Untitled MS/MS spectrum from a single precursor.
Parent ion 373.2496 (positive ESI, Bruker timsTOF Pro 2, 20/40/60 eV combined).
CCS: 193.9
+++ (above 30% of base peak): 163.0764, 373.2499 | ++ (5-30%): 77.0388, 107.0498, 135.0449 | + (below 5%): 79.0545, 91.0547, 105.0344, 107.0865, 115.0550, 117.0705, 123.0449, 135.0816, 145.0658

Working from [M+H]+: M = 373.2496 - 1.0073 = 372.2423 Da.
At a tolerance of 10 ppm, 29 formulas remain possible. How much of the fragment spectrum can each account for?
C22H32N2O3 +2.8 ppm, 100%
C16H33N6O2P +5.5 ppm, 98%
C15H29FN8O2 +6.9 ppm, 98%
C27H32O -8.0 ppm, 18%
C18H28N8O +10.0 ppm, 18%
Taking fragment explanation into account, C22H32N2O3 ranks highest (+2.8 ppm; RDBE 8).
Fragment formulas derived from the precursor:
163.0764 C10H11O2+, loss of C12H22N2O
135.0449 C8H7O2+, loss of C14H26N2O
117.0705 C9H9+, loss of C13H24N2O3
107.0498 C7H7O+, loss of C15H26N2O2
79.0545 C6H7+, loss of C16H26N2O3
77.0388 C6H5+, loss of C16H28N2O3; phenyl
Bond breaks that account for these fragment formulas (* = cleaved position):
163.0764 *Cc1cccc2c1OCCCO2
Structure: O=C(C1CCCCC1)N1CCC(NCc2cccc3c2OCCCO3)CC1 (C22H32N2O3).
